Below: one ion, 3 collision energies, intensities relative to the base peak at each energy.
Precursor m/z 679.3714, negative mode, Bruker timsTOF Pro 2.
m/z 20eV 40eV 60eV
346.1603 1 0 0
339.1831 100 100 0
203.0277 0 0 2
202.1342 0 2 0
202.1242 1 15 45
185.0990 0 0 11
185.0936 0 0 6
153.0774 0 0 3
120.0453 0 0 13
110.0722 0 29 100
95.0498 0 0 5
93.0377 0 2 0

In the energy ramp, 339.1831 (C19H23N4O2-) starts as the base peak and 110.0722 (C5H8N3-) ends as it.
Q: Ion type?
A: [2M-H]-
Q: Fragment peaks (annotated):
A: 339.1831 C19H23N4O2-, 202.1242 C13H16NO-, 120.0453 C7H6NO-, 110.0722 C5H8N3-
Q: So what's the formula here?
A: C19H24N4O2
Q: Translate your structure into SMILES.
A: Cc1cc(NC(=O)NC2CC3(CCCC3)Oc3ccccc32)n(C)n1
